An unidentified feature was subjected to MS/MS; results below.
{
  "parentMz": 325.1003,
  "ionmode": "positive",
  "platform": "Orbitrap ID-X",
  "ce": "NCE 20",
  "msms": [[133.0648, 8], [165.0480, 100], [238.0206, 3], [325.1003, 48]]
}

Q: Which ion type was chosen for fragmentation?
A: [M+H]+
Q: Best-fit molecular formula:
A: C18H16N2O2S
Q: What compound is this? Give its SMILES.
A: Cc1ccc2nc(NC(=O)Cc3ccc4c(c3)CCO4)sc2c1
